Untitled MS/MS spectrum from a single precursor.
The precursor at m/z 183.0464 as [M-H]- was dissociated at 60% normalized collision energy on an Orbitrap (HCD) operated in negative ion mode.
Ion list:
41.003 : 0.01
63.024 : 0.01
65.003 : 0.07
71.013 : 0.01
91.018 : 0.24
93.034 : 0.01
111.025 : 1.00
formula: C9H9FO3
smiles: CC(Oc1ccccc1F)C(=O)O
name: 2-(2-fluorophenoxy)propanoic acid
